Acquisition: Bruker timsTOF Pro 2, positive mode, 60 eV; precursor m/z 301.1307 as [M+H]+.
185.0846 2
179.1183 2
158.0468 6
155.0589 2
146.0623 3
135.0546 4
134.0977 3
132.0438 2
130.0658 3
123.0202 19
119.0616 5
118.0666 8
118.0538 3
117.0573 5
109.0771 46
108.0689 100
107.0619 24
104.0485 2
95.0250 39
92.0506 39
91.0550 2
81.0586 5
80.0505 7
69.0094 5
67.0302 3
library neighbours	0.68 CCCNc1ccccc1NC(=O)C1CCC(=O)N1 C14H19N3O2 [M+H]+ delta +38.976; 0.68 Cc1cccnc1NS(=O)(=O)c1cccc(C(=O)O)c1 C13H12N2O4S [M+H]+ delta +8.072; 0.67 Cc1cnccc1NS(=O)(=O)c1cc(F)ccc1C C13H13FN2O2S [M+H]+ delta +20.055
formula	C15H16N4O3
precursor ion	C15H17N4O3+
fragments	109.0771 C6H9N2+; 108.0689 C6H8N2+; 95.0250 C4H3N2O+
smiles	CC(C)C(=O)Nc1ccc(NC(=O)c2ccc(=O)[nH]n2)cc1
